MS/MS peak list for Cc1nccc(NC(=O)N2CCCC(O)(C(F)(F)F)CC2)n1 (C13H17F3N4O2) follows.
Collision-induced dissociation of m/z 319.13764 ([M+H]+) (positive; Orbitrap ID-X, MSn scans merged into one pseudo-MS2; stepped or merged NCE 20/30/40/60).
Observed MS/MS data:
S (over 30%): [110.07117 [C5H8N3+] 136.05045 [C6H6N3O+] 184.09435 [C7H13F3NO+]]
M (5 to 30%): [42.03385 [C2H4N+] 69.04463 [C3H5N2+] 93.04469 [C5H5N2+] 95.02397 146.07748 [C7H10F2N+] 166.08378 [C7H11F3N+] 319.13750 [C13H18F3N4O2+]]
